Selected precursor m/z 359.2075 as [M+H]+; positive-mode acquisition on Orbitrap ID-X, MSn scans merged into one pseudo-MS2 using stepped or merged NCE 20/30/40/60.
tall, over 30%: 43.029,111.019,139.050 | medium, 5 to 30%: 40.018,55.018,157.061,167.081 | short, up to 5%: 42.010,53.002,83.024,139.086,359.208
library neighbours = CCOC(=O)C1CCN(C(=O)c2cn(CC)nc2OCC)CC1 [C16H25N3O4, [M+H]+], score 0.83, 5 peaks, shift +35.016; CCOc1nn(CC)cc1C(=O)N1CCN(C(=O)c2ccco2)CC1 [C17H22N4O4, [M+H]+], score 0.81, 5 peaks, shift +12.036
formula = C19H26N4O3
fragments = 167.081 C8H11N2O2+; 139.050 C6H7N2O2+; 55.018 C3H3O+; 53.002 C3HO+; 40.018 C2H2N+
smiles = CCOc1nn(CC)cc1C(=O)N1CCN(c2ccccc2OC)CC1
